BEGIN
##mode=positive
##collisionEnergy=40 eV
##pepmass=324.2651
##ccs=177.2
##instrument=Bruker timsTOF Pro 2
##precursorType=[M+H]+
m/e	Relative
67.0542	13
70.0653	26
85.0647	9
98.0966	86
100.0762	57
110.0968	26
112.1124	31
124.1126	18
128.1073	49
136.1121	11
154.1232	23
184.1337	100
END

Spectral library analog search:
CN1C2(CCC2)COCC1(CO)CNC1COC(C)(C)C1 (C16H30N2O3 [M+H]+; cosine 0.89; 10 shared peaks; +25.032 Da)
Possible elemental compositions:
C11H33N9S (-0.4 ppm), C18H33N3O2 (+1.7 ppm), C15H34FN3O3 (-1.8 ppm), C13H34ClN7 (+4.3 ppm), C11H30FN9O (+6.5 ppm); 8 CHNOPSFCl formulas within 10 ppm
Anyone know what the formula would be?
C18H33N3O2
Formula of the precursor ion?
C18H34N3O2+
Fragment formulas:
184.1337 C10H18NO2+; 100.0762 C5H10NO+; 98.0966 C6H12N+
Putative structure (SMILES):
C1C(NCC2(CO)COCC3(CCC3)N2C)CC(C)N1C1CC1
